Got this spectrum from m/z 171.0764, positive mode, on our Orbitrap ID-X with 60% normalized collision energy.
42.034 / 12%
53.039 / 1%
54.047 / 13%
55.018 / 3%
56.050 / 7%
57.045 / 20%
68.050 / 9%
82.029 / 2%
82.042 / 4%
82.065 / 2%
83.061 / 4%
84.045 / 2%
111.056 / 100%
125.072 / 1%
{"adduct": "[M+H]+", "formula": "C7H10N2O3", "fragments": "111.056 C5H7N2O+; 57.045 C2H5N2+; 54.047 C4H6+", "smiles": "CC1=NNC(=O)C1CCC(=O)O"}
